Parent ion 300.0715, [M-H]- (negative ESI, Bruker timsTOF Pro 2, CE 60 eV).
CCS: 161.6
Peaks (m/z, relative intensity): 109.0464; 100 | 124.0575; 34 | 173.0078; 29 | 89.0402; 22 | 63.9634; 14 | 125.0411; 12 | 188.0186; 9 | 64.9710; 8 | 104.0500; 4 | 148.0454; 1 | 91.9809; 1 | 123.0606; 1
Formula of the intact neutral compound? C13H16FNO4S. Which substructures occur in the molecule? carboxylic acid; sulfonamide; benzene ring; piperidine; aryl fluoride. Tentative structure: Cc1cc(F)cc(S(=O)(=O)N2CCCC(C(=O)O)C2)c1.
